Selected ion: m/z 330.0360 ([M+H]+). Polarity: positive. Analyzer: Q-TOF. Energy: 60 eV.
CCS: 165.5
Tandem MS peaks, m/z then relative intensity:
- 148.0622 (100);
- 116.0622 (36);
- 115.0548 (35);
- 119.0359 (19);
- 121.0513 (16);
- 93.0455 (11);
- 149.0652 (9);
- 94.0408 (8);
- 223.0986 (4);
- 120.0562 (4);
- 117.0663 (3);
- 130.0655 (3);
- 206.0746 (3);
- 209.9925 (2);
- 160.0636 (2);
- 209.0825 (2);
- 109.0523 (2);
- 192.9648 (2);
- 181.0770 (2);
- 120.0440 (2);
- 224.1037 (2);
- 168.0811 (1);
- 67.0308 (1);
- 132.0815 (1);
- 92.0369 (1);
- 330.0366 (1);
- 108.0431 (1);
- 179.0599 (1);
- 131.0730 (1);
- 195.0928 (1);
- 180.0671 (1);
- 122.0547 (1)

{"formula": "C14H12BrN5", "smiles": "Brc1cccc2c1CN(c1ncnc3[nH]ncc13)CC2"}
